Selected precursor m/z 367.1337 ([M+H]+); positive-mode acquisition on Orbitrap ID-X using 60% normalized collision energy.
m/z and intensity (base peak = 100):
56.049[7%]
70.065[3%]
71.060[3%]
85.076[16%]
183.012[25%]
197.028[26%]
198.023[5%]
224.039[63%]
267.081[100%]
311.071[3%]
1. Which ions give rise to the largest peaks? 267.081 C12H13ClFN4+, 224.039 C10H8ClFN3+, 183.012 C8H5ClFN2+, 85.076 C4H9N2+, 56.049 C3H6N+
2. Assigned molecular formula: C17H20ClFN4O2
3. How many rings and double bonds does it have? 9
4. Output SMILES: CC(C)(C)OC(=O)N1CCN(c2ncnc3c(F)cc(Cl)cc23)CC1
